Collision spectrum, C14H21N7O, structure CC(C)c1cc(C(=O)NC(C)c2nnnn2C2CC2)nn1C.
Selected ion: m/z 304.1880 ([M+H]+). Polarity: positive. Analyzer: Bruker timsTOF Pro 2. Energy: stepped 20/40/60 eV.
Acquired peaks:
m/z = 108.069; 136.064; 151.087; 194.129
I(rel) = 53; 61; 1000; 81
